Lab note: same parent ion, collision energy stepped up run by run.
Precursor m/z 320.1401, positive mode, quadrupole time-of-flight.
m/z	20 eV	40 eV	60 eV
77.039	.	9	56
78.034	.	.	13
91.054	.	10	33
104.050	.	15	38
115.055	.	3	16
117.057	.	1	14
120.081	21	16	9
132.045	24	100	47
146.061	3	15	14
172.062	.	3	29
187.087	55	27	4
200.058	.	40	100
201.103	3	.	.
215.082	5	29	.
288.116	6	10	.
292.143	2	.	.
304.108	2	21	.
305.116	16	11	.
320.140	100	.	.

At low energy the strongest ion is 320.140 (C19H18N3O2+), but at high energy 200.058 (C11H8N2O2+) outgrows it.
{"adduct": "[M+H-CH3OH]+", "formula": "C20H21N3O3", "smiles": "O(C)Cc1cccc(NC(=O)c2cn(C)nc2-c2ccccc2OC)c1", "name": "N-[3-(methoxymethyl)phenyl]-3-(2-methoxyphenyl)-1-methyl-1H-pyrazole-4-carboxamide"}
